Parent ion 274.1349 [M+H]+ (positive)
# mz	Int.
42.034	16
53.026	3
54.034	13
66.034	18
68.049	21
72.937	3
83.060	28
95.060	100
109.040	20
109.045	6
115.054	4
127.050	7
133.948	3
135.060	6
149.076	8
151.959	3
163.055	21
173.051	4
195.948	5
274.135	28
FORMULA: C15H16FN3O
FRAGMENTS: 163.055 C10H8FO+, 109.040 C5H5N2O+, 95.060 C5H7N2+, 83.060 C4H7N2+, 68.049 C4H6N+
GROUPS: amide; benzene ring; pyrazole; aryl fluoride
SMILES: Cc1[nH]ncc1CNC(=O)C1CC1c1ccc(F)cc1
INSTRUMENT: Orbitrap ID-X, MSn scans merged into one pseudo-MS2
COLLISION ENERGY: merged NCE 20/30/40/60
